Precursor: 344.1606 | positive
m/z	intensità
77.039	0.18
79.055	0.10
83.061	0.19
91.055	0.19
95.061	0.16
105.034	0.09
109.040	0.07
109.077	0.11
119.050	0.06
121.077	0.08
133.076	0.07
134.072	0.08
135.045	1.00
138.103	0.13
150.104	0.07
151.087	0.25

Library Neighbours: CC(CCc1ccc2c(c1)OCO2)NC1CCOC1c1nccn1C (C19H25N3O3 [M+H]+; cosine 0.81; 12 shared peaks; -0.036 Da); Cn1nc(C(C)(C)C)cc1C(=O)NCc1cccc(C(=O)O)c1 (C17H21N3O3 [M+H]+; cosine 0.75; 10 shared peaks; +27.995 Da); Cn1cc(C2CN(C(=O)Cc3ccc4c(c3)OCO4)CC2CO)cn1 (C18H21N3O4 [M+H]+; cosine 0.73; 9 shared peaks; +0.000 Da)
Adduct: [M+H]+
Formula: C18H21N3O4
Precursor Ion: C18H22N3O4+
Fragments: 151.087 C8H11N2O+; 135.045 C8H7O2+; 91.055 C7H7+; 83.061 C4H7N2+; 77.039 C6H5+
Diagnostic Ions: 91.055 = benzyl/tropylium; 77.039 = phenyl
Groups: amide, benzene ring, pyrazole
Smiles: Cn1nccc1C1OCCC1NC(=O)CCc1cccc2c1OCO2
Instrument: Bruker timsTOF Pro 2
Collision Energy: 60 eV
Ccs: 174.5
